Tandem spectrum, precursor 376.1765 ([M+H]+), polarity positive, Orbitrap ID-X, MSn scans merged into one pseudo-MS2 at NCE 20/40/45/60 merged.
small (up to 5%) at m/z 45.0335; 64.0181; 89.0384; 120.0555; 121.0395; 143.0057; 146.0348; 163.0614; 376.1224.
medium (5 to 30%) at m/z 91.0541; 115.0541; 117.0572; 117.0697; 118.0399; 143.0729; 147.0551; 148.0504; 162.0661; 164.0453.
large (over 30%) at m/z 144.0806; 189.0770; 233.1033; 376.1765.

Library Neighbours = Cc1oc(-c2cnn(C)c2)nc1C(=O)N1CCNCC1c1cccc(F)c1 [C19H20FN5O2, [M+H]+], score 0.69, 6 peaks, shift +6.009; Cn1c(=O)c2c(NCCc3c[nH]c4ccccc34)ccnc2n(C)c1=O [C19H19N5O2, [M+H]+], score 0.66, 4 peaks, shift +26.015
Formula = C21H21N5O2
Rdbe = 14
Groups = benzene ring; pyridine; indole; morpholine; pyrimidine
Smiles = O=c1c2cnc(N3CCOCC3)nc2ccn1CCc1c[nH]c2ccccc12
